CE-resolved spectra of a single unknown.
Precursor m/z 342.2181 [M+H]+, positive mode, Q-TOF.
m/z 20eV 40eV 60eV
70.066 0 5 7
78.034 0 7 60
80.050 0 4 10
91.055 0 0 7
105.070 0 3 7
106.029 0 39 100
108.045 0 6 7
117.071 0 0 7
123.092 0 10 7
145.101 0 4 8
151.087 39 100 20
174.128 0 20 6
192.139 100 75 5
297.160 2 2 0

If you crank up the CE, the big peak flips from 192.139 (C12H18NO+) to 106.029 (C6H4NO+).
formula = C20H27N3O2
smiles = CN(C)C(=O)c1ccc(CN2CCC(c3ccccc3)C(CO)C2)[nH]1
